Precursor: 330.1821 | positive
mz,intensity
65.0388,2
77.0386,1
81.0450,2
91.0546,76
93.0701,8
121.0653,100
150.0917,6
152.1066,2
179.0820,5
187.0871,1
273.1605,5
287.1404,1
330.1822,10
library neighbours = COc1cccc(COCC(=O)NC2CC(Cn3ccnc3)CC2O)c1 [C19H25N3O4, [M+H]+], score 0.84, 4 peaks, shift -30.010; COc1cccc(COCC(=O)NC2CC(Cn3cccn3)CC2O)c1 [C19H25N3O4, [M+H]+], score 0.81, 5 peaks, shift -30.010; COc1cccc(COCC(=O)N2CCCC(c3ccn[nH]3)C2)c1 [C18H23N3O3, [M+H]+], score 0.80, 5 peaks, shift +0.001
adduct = [M+H]+
formula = C18H23N3O3
precursor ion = C18H24N3O3+
smiles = COc1ccccc1CN(C)C(=O)C1CCCOC1c1cn[nH]c1
name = (2R,3R)-N-[(2-methoxyphenyl)methyl]-N-methyl-2-(1H-pyrazol-4-yl)oxane-3-carboxamide
instrument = Bruker timsTOF Pro 2
collision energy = 20/40/60 eV combined
ccs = 174.6
